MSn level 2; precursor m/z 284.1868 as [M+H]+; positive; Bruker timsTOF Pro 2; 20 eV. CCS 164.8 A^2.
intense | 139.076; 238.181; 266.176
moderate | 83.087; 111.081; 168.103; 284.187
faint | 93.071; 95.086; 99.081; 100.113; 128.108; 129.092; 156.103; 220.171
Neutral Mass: 283.1784
Precursor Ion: C15H26NO4+
Fragments: 266.176 C15H24NO3+, 238.181 C14H24NO2+, 168.103 C9H14NO2+, 156.103 C8H14NO2+, 139.076 C8H11O2+, 111.081 C7H11O+, 100.113 C6H14N+, 83.087 C6H11+
Neutral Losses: H2O (water) to 266.176; CH2O2 (formic acid (or H2O + CO)) to 238.181
Formula: C15H25NO4
Rdbe: 4
Groups: carboxylic acid, amide
Smiles: CCC(CC)(CNC(=O)C12CCCC1OCC2)C(=O)O
